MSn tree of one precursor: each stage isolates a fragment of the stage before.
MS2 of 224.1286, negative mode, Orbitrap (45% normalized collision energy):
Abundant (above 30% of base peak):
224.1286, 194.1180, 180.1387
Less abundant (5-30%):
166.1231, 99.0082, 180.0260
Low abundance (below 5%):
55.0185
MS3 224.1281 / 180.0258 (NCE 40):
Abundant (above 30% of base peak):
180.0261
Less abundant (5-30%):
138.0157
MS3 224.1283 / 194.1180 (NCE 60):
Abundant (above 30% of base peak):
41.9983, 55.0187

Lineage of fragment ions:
C12H18NO3-, minus CH2O gives C11H16NO2-
Precursor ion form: [M-H]-
Neutral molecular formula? C12H19NO3
Can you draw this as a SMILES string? O=C(O)C1CC(=O)N(C2CCCCCC2)C1
